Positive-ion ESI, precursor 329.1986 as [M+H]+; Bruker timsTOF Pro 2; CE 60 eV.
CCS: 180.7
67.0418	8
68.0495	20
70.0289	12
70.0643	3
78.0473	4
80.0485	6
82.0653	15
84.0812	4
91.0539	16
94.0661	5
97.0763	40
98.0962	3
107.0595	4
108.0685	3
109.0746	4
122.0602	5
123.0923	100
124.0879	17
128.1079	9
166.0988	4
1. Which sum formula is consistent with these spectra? C18H24N4O2
2. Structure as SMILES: n1c(C)c(C(C)NC(=O)NCc2ccccc2OCC=C)cn1C
